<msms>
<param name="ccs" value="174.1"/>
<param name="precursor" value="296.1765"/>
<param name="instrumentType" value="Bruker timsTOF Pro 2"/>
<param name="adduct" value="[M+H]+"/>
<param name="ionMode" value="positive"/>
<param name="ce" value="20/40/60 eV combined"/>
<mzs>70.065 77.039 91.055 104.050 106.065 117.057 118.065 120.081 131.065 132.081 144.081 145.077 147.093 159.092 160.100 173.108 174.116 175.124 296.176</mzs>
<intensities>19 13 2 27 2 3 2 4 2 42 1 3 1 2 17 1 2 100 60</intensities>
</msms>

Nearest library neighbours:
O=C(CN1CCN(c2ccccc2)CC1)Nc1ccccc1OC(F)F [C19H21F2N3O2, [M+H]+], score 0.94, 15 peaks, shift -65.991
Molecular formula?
C18H21N3O
Key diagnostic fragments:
77.039 = phenyl
What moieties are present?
amide; tertiary amine; aniline nitrogen; benzene ring; piperazine
Structure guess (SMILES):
O=C(CN1CCN(c2ccccc2)CC1)Nc1ccccc1
What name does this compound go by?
N-phenyl-2-(4-phenylpiperazin-1-yl)acetamide
